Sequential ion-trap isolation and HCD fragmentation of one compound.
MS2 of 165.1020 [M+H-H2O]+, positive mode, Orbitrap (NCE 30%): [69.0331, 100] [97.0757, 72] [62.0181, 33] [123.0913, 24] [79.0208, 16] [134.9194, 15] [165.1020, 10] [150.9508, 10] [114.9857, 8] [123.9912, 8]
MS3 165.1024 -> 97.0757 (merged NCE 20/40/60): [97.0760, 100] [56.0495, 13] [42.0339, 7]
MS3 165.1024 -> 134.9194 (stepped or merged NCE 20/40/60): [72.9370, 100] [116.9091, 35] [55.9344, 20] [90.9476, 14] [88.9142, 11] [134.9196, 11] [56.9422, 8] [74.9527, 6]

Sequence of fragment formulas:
C9H13N2O+ -(C4H4O)-> C5H9N2+
{"formula": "C9H14N2O2", "smiles": "Cc1cc(C)n(C(C)CC(=O)O)n1"}
